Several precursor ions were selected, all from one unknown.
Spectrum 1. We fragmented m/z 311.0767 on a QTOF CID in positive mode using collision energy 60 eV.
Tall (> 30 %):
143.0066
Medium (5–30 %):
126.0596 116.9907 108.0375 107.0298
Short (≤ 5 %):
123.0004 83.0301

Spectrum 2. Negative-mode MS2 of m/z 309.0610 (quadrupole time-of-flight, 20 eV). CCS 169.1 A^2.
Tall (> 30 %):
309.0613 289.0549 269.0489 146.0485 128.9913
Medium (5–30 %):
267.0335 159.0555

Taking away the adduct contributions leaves 310.0694 from 311.0767 as [M+H]+; 310.0683 from 309.0610 as [M-H]-.
Q: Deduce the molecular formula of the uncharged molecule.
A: C15H13ClF2N2O
Q: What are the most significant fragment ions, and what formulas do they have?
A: from the [M+H]+ precursor, 108.0375 C7H5F+
Q: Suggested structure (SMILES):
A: CC(=O)Nc1cc(NCc2ccc(Cl)cc2F)ccc1F
